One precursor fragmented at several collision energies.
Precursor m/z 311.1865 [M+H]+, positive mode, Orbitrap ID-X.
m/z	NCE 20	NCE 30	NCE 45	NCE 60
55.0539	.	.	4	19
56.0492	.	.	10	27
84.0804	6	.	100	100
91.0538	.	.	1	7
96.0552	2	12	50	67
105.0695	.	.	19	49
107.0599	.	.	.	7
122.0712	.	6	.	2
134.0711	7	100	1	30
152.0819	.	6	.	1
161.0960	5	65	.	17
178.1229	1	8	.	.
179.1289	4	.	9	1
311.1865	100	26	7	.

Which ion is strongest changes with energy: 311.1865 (C18H23N4O+) at the low end, 84.0804 (C5H10N+) at the high end.
Q: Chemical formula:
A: C18H22N4O
Q: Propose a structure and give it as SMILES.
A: O=C(CCc1ccccc1)N1CCC(Nc2ccncn2)CC1
